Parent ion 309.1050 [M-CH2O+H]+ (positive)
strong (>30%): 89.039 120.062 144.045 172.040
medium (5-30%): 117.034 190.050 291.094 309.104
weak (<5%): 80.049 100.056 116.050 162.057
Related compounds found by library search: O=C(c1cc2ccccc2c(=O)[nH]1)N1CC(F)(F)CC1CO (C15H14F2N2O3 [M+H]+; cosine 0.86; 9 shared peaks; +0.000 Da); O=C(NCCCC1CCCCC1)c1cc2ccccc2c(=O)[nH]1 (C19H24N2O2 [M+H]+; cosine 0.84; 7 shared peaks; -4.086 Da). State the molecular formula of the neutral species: C16H16F2N2O4. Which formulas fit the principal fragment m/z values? 291.094 C15H13F2N2O2+, 172.040 C10H6NO2+, 144.045 C9H6NO+, 117.034 C8H5O+, 89.039 C7H5+, 80.049 C5H6N+. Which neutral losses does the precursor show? H2O (water) to 291.094. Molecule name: N-{1-[4-(difluoromethoxy)phenyl]ethyl}-4H,6H,7H-pyrano[3,4-d][1,2]oxazole-3-carboxamide. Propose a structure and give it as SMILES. CC(NC(=O)c1noc2c1COCC2)c1ccc(OC(F)F)cc1. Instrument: Bruker timsTOF Pro 2. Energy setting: stepped 20/40/60 eV. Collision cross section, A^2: 167.0.
